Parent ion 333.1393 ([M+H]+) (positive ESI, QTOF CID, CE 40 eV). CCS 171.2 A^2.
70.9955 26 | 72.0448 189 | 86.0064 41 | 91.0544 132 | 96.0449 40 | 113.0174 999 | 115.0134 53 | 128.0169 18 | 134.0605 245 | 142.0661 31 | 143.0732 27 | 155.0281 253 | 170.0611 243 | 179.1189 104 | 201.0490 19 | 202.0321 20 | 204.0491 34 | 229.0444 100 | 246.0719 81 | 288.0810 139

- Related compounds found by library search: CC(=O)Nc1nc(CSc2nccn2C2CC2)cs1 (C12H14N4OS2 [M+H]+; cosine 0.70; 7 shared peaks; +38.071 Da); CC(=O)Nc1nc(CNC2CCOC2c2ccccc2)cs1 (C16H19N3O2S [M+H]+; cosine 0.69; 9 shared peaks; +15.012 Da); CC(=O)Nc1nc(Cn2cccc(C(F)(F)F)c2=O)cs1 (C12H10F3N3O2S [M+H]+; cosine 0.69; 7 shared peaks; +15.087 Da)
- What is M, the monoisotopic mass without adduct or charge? 332.1307
- Formula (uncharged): C16H20N4O2S
- What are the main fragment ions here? 155.0281 C6H7N2OS+; 134.0605 C8H8NO+; 113.0174 C4H5N2S+
- What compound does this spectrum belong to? 4-{[(2-acetamido-1,3-thiazol-4-yl)methyl]amino}-N,N,2-trimethylbenzamide
- Annotated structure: CC(=O)Nc1nc(CNc2ccc(C(=O)N(C)C)c(C)c2)cs1
